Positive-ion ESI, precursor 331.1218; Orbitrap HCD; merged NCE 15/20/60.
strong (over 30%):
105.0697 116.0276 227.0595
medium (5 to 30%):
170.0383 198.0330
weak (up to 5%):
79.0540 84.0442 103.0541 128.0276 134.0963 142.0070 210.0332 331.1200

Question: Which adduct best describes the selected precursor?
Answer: [M+H]+
Question: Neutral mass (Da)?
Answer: 330.1150
Question: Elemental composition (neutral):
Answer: C16H18N4O2S
Question: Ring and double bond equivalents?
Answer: 10
Question: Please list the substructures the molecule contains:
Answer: amide; lactam; benzene ring
Question: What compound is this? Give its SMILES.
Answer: Cc1nnc(NC(=O)C2CC(=O)N(C(C)c3ccccc3)C2)s1
